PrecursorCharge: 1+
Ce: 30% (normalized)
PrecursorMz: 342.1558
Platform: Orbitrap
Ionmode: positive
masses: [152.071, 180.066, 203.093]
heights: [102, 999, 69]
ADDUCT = [M+H]+
CANDIDATE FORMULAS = C17H19N5O3 (-0.8 ppm), C13H23F3N3O2P (+1.5 ppm), C9H21ClFN9O2 (-1.6 ppm), C12H28ClN5S2 (+3.1 ppm); 21 CHNOPSFCl formulas within 5 ppm
FORMULA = C17H19N5O3
FRAGMENTS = 203.093 C10H11N4O+; 180.066 C9H10NO3+; 152.071 C8H10NO2+
RDBE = 11
SMILES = COc1cn(CC(=O)NCCc2nnc3ccccn23)c(C)cc1=O
